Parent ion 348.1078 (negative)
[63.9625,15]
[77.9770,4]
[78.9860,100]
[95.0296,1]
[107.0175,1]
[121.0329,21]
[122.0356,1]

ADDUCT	[M-H]-
CANDIDATE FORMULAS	C18H20FNO3S (+0.8 ppm), C21H19NO2S (+4.1 ppm), C12H25ClFNO5S (+7.1 ppm); 79 CHNOPSFCl formulas within 10 ppm
FORMULA	C18H20FNO3S
FRAGMENTS	121.0329 C4H9O2S-; 78.9860 CH3O2S-; 77.9770 CH2O2S-; 63.9625 O2S-
GROUPS	amide, sulfone, benzene ring, aryl fluoride
SMILES	CC(C)S(=O)(=O)CC(=O)NC(c1ccccc1)c1cccc(F)c1
NAME	N-[(3-fluorophenyl)(phenyl)methyl]-2-(propane-2-sulfonyl)acetamide
INSTRUMENT	Bruker timsTOF Pro 2
COLLISION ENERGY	40 eV
CCS	181.8
